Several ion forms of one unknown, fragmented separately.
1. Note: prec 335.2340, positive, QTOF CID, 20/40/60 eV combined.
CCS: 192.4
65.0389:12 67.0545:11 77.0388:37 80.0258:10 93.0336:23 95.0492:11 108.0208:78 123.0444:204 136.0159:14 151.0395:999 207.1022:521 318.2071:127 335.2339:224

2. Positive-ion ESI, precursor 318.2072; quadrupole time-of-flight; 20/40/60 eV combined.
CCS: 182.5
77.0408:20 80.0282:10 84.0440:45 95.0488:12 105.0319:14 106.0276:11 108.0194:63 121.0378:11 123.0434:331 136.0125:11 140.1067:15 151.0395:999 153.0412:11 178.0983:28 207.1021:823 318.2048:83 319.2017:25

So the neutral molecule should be 334.2267 from 335.2340 as [M+H]+, 334.2265 from 318.2072 as [M+H-NH3]+.
{"formula": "C19H30N2O3", "fragments": "from the [M+H]+ precursor, 318.2071 C19H28NO3+, 207.1022 C12H15O3+, 151.0395 C8H7O3+, 123.0444 C7H7O2+, 77.0388 C6H5+", "smiles": "COc1cc(C(=O)N2CCCC(C(C)N)C2)ccc1OCC(C)C"}
